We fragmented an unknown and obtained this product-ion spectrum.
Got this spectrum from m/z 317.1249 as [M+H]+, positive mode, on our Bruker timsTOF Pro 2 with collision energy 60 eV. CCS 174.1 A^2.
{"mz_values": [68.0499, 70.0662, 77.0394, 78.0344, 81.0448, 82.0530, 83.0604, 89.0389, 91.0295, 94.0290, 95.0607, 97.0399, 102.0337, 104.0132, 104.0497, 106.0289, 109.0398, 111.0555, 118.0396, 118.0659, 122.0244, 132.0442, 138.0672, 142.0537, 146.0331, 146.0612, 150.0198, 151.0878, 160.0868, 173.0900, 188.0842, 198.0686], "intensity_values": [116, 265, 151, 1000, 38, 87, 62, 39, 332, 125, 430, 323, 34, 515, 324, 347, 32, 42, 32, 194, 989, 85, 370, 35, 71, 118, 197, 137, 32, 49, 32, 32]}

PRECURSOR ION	C15H17N4O4+
DIAGNOSTIC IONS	70.0662 = pyrrolinium (proline/pyrrolidine immonium)
FORMULA	C15H16N4O4
GROUPS	carboxylic acid, amide, pyridine, pyrrolidine
SMILES	CCc1nc(C2CCCN2C(=O)c2ccc(C(=O)O)nc2)no1
NAME	5-[2-(5-ethyl-1,2,4-oxadiazol-3-yl)pyrrolidine-1-carbonyl]pyridine-2-carboxylic acid
